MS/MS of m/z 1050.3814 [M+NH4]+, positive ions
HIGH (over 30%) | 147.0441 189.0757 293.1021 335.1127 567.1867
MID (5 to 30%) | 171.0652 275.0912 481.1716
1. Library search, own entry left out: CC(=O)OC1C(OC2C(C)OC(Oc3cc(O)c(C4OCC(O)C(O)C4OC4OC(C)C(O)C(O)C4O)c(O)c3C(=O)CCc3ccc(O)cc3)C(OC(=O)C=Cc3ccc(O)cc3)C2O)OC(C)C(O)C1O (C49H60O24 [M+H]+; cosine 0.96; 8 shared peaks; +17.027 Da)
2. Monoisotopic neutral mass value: 1032.3475
3. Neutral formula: C49H60O24
4. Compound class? Carbohydrates and carbohydrate conjugates
5. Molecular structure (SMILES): CC(=O)OC1C(C)OC(OC2C(C)OC(OC3C(C)OC(c4c(O)cc(OC5OC(CO)C(O)C5O)c(C(=O)CCc5ccc(O)cc5)c4O)C(O)C3O)C(O)C2OC(=O)C=Cc2ccc(O)cc2)C(O)C1O
6. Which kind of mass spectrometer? Orbitrap ID-X
7. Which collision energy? 15% (normalized)
